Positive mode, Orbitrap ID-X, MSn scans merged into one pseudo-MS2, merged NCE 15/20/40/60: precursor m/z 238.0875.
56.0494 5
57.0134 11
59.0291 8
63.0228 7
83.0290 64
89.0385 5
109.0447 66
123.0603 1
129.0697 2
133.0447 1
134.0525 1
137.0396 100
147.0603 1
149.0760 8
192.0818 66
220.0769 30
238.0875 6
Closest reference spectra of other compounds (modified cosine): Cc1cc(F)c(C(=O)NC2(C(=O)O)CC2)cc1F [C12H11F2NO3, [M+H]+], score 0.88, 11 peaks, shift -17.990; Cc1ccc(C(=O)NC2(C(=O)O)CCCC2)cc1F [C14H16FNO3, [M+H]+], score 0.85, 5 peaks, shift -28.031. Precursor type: [M+H]+. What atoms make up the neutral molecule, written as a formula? C12H12FNO3. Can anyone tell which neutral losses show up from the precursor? H2O (water) to 220.0769; CH2O2 (formic acid (or H2O + CO)) to 192.0818. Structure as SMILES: Cc1ccc(F)c(C(=O)NC2(C(=O)O)CC2)c1.
